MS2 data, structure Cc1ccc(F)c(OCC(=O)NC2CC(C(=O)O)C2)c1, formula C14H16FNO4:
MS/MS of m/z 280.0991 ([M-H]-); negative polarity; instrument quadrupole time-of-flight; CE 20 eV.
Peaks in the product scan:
strong (30-100%) | 125.040,162.056 [C9H8NO2-],182.062 [C9H9FNO2-],280.099 [C14H15FNO4-]
medium (5-30%) | 114.055 [C5H8NO2-],222.093 [C12H13FNO2-],260.093 [C14H14NO4-]
weak (0-5%) | 178.104 [C11H13FN-]
CCS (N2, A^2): 234.1
